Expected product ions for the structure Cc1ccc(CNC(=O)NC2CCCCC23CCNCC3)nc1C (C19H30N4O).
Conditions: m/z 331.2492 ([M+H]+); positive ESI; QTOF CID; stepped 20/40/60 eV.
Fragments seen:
137.1078 (999), 195.1498 (762), 120.0813 (649), 152.1440 (156), 163.0872 (107), 331.2493 (67), 81.0703 (44), 169.1704 (41), 93.0703 (36), 77.0385 (26), 123.1175 (25), 91.0544 (22)
CCS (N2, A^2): 182.9
